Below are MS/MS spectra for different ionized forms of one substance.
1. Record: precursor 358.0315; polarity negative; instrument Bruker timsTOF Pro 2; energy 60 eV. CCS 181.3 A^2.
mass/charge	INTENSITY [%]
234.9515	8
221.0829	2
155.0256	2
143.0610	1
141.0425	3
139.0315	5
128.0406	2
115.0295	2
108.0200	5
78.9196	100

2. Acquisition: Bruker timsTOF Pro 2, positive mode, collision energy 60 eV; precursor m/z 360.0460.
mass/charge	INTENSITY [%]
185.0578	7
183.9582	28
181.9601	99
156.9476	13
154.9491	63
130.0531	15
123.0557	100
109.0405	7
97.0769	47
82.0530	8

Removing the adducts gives 359.0388 from 358.0315 as [M-H]-, 359.0387 from 360.0460 as [M+H]+.
Provide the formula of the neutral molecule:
C15H14BrN5O
Fragmentation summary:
from the [M+H]+ precursor, 185.0578 C10H7N3O+; 154.9491 C6H4Br+; 123.0557 C6H7N2O+; 97.0769 C5H9N2+; 82.0530 C4H6N2+
Enter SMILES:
Cc1cc(C(=O)Nc2cnn(-c3ccccc3Br)c2)n(C)n1
Common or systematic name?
N-[1-(2-bromophenyl)-1H-pyrazol-4-yl]-1,3-dimethyl-1H-pyrazole-5-carboxamide
